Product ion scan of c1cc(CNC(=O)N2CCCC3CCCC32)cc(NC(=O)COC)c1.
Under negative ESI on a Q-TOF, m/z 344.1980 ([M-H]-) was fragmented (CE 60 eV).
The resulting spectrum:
(117.0451 : 14) = C7H5N2-, (118.0320 : 16), (147.0560 : 100) = C8H7N2O-, (219.0787 : 49) = C11H11N2O3-, (219.0833 : 8)
CCS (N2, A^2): 186.1
